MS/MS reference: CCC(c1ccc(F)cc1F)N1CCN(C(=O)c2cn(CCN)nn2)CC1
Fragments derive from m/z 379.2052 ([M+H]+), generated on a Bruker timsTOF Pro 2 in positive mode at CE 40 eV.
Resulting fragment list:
87.092 , 10 (C4H11N2+)
111.056 , 12 (C5H7N2O+)
127.036 , 100 (C7H5F2+)
155.067 , 6 (C9H9F2+)
Collision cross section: 195.4
